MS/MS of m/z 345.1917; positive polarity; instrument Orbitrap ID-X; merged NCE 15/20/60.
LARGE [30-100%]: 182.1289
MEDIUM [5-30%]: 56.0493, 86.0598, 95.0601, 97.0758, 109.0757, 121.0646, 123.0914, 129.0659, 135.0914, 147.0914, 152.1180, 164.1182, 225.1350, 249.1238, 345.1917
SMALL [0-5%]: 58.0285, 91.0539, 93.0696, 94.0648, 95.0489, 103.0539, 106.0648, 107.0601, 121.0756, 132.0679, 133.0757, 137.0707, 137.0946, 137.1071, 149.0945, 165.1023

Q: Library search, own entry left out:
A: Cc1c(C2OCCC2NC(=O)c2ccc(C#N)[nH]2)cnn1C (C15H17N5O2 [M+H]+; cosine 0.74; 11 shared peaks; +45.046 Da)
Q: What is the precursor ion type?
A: [M+H]+
Q: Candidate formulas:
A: C16H26F2N4S (-0.6 ppm), C18H24N4O3 (-1.2 ppm), C9H26FN8O3P (-1.5 ppm), C12H30Cl2N6O (-4.0 ppm); 23 CHNOPSFCl formulas within 5 ppm
Q: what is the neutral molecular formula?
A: C18H24N4O3
Q: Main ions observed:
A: 225.1350 C10H17N4O2+, 182.1289 C9H16N3O+, 164.1182 C9H14N3+, 152.1180 C8H14N3+, 121.0646 C8H9O+, 109.0757 C6H9N2+, 86.0598 C4H8NO+, 56.0493 C3H6N+
Q: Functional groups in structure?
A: phenol; urea; benzene ring; pyrazole
Q: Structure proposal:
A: Cc1c(C2OCCC2NC(=O)NC(C)c2cccc(O)c2)cnn1C
